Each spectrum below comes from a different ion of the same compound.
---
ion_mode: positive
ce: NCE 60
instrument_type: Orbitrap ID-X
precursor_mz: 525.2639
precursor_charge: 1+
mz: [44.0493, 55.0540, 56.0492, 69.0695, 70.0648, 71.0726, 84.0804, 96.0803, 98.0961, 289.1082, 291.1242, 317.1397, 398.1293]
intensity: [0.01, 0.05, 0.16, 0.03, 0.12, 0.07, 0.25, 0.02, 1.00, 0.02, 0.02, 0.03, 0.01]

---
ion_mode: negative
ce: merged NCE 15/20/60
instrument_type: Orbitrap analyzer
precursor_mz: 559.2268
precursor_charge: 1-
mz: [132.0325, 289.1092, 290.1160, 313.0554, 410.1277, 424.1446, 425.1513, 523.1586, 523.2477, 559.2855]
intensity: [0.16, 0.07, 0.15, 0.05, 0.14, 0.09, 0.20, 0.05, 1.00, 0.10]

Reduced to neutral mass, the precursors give 524.2566 from 525.2639 as [M+H]+; 524.2574 from 559.2268 as [M+Cl]-.
Formula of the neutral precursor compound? C27H36N6O3S
Top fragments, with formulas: from the [M+Cl]- precursor, 523.2477 C27H35N6O3S-; 424.1446 C21H22N5O3S-; 289.1092 C17H13N4O-
Which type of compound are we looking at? Benzenesulfonamides
Molecular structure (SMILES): Cc1cnc(Nc2ccc(OCCN3CCCC3)cc2)nc1Nc1cccc(S(=O)(=O)NC(C)(C)C)c1
Name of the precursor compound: Fedratinib
